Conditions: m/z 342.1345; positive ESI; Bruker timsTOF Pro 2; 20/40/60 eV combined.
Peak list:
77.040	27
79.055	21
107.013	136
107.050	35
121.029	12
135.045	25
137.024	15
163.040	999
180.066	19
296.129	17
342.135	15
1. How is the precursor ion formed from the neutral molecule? [M+H]+
2. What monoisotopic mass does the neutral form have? 341.1263
3. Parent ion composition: C19H20NO5+
4. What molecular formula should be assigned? C19H19NO5
5. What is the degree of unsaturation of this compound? 11
6. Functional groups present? carboxylic acid; amide; benzene ring
7. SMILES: Cc1cc(C)cc(C(NC(=O)c2cccc3c2OCCO3)C(=O)O)c1
